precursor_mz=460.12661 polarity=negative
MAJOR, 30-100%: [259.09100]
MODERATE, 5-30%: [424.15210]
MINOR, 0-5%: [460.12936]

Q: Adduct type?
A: [M+Cl]-
Q: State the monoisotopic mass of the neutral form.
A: 425.1573
Q: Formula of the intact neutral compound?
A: C23H24FN3O2S
Q: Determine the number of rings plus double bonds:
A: 13
Q: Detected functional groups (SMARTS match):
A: amide, ketone, nitrile, thioether, benzene ring, pyridine, aryl fluoride
Q: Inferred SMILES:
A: CCc1c(C#N)c(SCCC(=O)Nc2ccc(F)cc2)nc2c1C(=O)CC(C)(C)C2
Q: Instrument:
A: Orbitrap ID-X
Q: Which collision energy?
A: 20% (normalized)
